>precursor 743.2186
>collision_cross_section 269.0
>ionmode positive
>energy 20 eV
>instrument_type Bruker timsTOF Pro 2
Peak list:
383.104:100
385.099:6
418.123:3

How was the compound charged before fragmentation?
[2M+Na]+
Molecular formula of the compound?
C18H20N2O4S
